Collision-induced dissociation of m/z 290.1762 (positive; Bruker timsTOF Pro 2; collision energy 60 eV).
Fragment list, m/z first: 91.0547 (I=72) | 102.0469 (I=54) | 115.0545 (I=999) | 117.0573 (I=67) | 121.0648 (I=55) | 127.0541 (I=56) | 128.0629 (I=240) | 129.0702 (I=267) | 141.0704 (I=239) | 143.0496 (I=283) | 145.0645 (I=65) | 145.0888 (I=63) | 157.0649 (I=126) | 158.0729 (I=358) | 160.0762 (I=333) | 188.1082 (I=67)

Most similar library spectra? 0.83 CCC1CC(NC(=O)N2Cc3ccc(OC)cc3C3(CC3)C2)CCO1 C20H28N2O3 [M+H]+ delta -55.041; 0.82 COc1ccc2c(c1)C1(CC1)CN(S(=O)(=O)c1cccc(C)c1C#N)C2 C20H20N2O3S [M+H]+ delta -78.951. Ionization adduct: [M+H]+. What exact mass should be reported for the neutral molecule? 289.1678. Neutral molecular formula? C17H23NO3. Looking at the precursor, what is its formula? C17H24NO3+. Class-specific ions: 91.0547 = benzyl/tropylium. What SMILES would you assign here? COc1ccc2c(c1)C1(CC1)CN(C(=O)CC(C)OC)C2.
